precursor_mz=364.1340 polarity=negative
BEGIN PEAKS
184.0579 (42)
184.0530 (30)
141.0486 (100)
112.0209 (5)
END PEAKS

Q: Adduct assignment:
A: [M+HCOO]-
Q: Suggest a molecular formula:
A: C16H21N3O2S
Q: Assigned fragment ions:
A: 141.0486 C6H9N2S-
Q: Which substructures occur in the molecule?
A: alcohol; urea; benzene ring; thiazole
Q: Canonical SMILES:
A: Cc1nc(C)c(CNC(=O)NC(CO)Cc2ccccc2)s1
Q: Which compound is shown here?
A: 3-[(2,4-dimethyl-1,3-thiazol-5-yl)methyl]-1-[(2S)-1-hydroxy-3-phenylpropan-2-yl]urea
Q: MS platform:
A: Bruker timsTOF Pro 2
Q: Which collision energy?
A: 40 eV
Q: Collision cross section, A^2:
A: 191.4
